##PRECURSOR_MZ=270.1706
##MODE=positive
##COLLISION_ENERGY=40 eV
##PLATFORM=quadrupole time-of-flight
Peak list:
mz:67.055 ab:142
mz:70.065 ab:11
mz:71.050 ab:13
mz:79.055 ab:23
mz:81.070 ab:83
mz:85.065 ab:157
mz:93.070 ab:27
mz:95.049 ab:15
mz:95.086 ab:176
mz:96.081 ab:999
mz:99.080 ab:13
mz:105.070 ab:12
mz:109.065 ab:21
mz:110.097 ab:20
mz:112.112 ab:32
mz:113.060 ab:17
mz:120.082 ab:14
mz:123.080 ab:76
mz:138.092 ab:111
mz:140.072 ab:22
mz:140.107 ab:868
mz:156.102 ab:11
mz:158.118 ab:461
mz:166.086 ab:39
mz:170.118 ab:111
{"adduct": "[M+H]+", "neutral_mass": "269.1627", "candidate_formulas": "C11H24FNO5 (-2.0 ppm), C14H23NO4 (+2.3 ppm), C14H24ClN3 (-9.5 ppm); 11 CHNOPSFCl formulas within 10 ppm", "formula": "C14H23NO4", "precursor_ion": "C14H24NO4+", "smiles": "O=C(O)CCC1CCCN(C(=O)C2CCCOC2)C1"}
